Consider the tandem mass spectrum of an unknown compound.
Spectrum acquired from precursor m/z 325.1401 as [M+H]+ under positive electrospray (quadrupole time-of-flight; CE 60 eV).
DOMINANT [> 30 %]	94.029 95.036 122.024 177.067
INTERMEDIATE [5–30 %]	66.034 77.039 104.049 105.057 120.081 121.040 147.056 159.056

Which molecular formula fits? C15H20N2O6
Please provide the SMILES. COCCC(NC(=O)c1ccnc(OC2CCOC2)c1)C(=O)O
